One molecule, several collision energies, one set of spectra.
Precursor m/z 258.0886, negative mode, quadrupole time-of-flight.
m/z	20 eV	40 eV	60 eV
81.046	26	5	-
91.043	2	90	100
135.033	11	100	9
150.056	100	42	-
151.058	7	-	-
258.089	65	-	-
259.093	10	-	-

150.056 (C8H8NO2-) dominates at low energy and 91.043 (C6H5N-) at high energy.
- PRECURSOR_TYPE: [M-H]-
- For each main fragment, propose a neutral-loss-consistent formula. 150.056 C8H8NO2-, 135.033 C7H5NO2-, 91.043 C6H5N-, 81.046 C4H5N2-
- Predicted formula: C13H13N3O3
- Give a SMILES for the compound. COC(=O)c1ccc(NC(=O)c2cnn(C)c2)cc1
